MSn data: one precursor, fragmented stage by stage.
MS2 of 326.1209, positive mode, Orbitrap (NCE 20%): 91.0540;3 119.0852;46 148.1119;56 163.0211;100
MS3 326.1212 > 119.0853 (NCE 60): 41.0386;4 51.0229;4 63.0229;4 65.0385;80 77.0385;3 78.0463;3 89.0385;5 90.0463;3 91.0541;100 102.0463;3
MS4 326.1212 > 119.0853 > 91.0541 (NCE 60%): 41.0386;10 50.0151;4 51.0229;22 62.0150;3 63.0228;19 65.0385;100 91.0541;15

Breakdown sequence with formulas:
C19H20NO2S+ -(C10H9NO2S)-> C9H11+ -(C2H4)-> C7H7+
Which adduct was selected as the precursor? [M+H]+
Empirical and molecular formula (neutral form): C19H19NO2S
Top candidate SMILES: CCC(C(=O)NCc1cc(-c2ccoc2)cs1)c1ccccc1
